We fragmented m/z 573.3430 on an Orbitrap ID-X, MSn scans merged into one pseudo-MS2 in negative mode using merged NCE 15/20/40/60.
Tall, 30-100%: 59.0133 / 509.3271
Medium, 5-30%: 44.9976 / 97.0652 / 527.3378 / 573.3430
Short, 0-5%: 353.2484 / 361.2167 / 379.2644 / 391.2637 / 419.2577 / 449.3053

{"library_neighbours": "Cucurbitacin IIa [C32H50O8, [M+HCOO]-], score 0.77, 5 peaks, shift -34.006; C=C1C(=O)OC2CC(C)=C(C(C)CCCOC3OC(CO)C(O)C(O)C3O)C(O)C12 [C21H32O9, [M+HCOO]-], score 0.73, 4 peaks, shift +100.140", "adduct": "[M+HCOO]-", "neutral_mass": "528.3451", "candidate_formulas": "C32H48O6 (-0.6 ppm), C28H44F4N4O (-0.6 ppm), C25H51ClF2N4OS (+1.5 ppm), C21H41F5N10 (+2.3 ppm), C30H47F3O4 (+4.1 ppm); 66 CHNOPSFCl formulas within 5 ppm", "formula": "C32H48O6", "fragments": "527.3378 C32H47O6-, 509.3271 C32H45O5-, 419.2577 C28H35O3-, 391.2637 C27H35O2-, 97.0652 C6H9O-, 59.0133 C2H3O2-, 44.9976 CHO2-", "rdbe": "9", "class": "Prenol lipids", "smiles": "CC(=O)OC(CC(C)C1=C2CC(O)C3C4(C)CCC(=O)C(C)(C)C4CCC3(C)C2(C)CC1=O)C1OC1(C)C", "name": "Alisol C monoacetate", "main_genus": "Alisma"}
